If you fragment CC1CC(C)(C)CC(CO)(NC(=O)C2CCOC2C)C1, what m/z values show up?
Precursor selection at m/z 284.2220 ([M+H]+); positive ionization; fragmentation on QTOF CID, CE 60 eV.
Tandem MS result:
peak_mz 67.0540, h 4 / peak_mz 69.0339, h 23 / peak_mz 77.0389, h 12 / peak_mz 79.0546, h 22 / peak_mz 81.0703, h 43 / peak_mz 85.0656, h 3 /
peak_mz 86.0602, h 8 / peak_mz 91.0546, h 11 / peak_mz 93.0701, h 28 / peak_mz 95.0491, h 8 / peak_mz 95.0859, h 100 / peak_mz 107.0864, h 7 /
peak_mz 109.1016, h 8 / peak_mz 112.0772, h 8 / peak_mz 113.0596, h 9 / peak_mz 137.1328, h 5
